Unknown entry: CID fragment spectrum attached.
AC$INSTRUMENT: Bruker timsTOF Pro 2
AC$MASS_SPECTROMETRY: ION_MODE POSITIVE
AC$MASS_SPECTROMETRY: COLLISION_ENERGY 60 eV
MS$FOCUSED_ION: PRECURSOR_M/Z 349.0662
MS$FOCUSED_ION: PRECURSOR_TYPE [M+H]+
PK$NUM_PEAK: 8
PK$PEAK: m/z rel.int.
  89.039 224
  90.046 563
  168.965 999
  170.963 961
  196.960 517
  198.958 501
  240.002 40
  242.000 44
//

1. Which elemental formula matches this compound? C15H17BrN4O
2. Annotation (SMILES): Cc1cc(Br)cc(C(=O)NCCn2cnnc2C2CC2)c1
